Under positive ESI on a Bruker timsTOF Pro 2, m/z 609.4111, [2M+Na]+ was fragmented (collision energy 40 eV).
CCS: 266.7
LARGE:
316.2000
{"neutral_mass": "293.2103", "formula": "C16H27N3O2"}
